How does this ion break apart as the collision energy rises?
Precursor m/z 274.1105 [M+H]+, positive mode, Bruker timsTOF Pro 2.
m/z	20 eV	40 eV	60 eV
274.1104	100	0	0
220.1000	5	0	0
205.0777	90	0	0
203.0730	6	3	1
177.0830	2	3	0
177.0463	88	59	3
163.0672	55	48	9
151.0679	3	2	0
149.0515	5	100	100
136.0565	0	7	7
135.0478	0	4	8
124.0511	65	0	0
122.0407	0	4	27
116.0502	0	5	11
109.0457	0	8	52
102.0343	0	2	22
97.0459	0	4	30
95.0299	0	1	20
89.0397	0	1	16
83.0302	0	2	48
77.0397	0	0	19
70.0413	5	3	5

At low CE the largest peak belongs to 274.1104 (C13H13FN5O+); by high CE, 149.0515 (C8H6FN2+) is largest.
FRAGMENTS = 205.0777 C11H10FN2O+; 177.0463 C9H6FN2O+; 163.0672 C9H8FN2+; 149.0515 C8H6FN2+; 109.0457 C7H6F+; 97.0459 C6H6F+; 95.0299 C6H4F+
FORMULA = C13H12FN5O
SMILES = Cc1ccc(-c2noc(CCn3cncn3)n2)c(F)c1
